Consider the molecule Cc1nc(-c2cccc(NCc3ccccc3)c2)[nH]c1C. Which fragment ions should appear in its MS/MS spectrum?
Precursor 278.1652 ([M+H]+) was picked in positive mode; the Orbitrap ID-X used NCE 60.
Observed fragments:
below 5%	172.0867 70.0650 118.0648
5-30%	186.1027 91.0540 145.0759 146.0836
above 30% of base peak	160.0994 187.1105
